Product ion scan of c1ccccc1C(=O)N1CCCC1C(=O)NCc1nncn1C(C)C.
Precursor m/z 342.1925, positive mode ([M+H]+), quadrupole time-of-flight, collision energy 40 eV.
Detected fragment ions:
+++ (30-100%)	105.033 [C7H5O+]
++ (5-30%)	174.092 [C11H12NO+] 77.039 [C6H5+]
+ (0-5%)	200.094 [C10H10N5+] 153.068
CCS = 181.9
